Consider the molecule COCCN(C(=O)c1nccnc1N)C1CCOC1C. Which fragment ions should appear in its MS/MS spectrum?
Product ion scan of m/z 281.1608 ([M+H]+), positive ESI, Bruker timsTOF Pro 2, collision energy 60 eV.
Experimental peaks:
67.0297; I=52
69.0451; I=12
79.0295; I=4
80.0370; I=3
94.0405; I=100
96.0562; I=33
97.0637; I=4
98.0952; I=3
121.0517; I=11
177.0769; I=3
